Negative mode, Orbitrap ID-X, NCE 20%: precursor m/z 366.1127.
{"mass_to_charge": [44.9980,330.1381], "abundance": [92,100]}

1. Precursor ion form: [M+Cl]-
2. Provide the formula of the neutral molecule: C19H17N5O
3. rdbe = 14
4. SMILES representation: Cn1c(CCNC(=O)c2cccc(C#N)c2)nnc1-c1ccccc1
